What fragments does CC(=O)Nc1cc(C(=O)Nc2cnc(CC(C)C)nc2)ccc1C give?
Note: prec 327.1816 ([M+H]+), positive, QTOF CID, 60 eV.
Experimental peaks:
Big peaks [> 30 %]: m/z 176.072 148.076 107.050 106.066 79.055 77.039
Mid-size peaks [5–30 %]: m/z 136.051 134.060 132.069 130.066 120.081 109.064 108.081 103.055 93.058 91.055
Collision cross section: 190.2
